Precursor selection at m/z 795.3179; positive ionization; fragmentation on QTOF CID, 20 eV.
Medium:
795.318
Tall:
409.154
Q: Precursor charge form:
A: [2M+Na]+
Q: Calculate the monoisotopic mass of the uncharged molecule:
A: 386.1642
Q: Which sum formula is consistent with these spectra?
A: C21H23FN2O4
Q: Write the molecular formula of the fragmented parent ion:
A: C42H46F2N4NaO8+
Q: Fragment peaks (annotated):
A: 409.154 C21H23FN2NaO4+
